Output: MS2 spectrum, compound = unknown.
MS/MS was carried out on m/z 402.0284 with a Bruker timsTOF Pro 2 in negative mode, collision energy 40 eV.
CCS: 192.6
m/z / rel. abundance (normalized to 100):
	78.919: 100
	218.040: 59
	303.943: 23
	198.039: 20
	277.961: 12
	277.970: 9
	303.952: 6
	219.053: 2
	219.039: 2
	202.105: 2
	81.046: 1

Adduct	[M-H]-
Formula	C18H18BrN3OS
Smiles	CC(C)(C#N)CNC(=O)c1cccnc1SCc1ccc(Br)cc1
Name	2-{[(4-bromophenyl)methyl]sulfanyl}-N-(2-cyano-2,2-dimethylethyl)pyridine-3-carboxamide
